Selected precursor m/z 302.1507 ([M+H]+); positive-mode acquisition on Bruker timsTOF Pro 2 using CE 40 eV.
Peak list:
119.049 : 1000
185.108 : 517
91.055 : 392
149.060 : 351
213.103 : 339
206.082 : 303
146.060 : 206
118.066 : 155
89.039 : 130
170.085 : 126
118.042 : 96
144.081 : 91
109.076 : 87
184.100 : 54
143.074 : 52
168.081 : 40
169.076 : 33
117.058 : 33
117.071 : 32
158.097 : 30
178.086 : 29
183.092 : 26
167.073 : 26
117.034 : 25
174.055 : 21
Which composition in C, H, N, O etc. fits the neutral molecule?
C16H19N3O3
Can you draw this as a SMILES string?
COC(=O)CNC(=O)c1cccc(Cn2nc(C)cc2C)c1
